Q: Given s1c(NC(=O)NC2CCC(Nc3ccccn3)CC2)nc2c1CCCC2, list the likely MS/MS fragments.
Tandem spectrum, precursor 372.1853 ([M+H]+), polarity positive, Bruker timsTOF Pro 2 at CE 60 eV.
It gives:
77.0383;0.07 | 78.0341;0.25 | 79.0545;0.27 | 81.0700;0.39 | 95.0610;0.83 | 96.0807;0.04 | 113.0428;0.08 | 127.0331;0.34 | 155.0646;1.00 | 157.0604;0.04 | 175.1232;0.04 | 181.0431;0.12
CCS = 195.6
